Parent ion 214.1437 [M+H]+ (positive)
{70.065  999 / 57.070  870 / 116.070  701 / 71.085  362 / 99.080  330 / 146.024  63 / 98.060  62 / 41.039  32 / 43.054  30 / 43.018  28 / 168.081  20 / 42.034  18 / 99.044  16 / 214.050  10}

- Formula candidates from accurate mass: C11H19NO3 (-0.3 ppm)
- Molecular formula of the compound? C11H19NO3
- Can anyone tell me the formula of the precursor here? C11H20NO3+
- Main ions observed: 116.070 C5H10NO2+; 99.080 C6H11O+; 71.085 C5H11+; 70.065 C4H8N+; 57.070 C4H9+
- Instrument: Orbitrap ID-X
- Which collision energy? NCE 30%
